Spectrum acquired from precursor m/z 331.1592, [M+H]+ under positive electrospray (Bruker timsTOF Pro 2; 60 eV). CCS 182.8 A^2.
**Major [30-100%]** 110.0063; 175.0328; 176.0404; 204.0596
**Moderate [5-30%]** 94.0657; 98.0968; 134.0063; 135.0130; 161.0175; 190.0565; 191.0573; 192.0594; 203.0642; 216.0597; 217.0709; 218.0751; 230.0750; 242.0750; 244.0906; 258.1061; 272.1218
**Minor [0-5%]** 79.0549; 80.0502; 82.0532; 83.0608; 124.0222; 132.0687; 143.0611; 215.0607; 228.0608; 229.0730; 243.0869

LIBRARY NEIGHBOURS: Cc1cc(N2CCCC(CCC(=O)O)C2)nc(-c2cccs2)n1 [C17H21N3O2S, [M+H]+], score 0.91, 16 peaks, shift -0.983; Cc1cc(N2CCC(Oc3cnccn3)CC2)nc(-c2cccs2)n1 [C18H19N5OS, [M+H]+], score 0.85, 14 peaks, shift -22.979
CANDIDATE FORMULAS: C17H22N4OS (+1.5 ppm), C14H23FN4O2S (-2.0 ppm), C22H19FN2 (-3.9 ppm), C11H25Cl2FN6 (+5.3 ppm); 45 CHNOPSFCl formulas within 10 ppm
FORMULA: C17H22N4OS
FRAGMENTS: 258.1061 C14H16N3S+, 216.0597 C11H10N3S+, 204.0596 C10H10N3S+, 176.0404 C9H8N2S+, 175.0328 C9H7N2S+
RDBE: 9
GROUPS: amide; piperidine; thiophene; pyrimidine
SMILES: CC(=O)NCC1CCN(c2cc(C)nc(-c3cccs3)n2)CC1
NAME: N-({1-[6-methyl-2-(thiophen-2-yl)pyrimidin-4-yl]piperidin-4-yl}methyl)acetamide
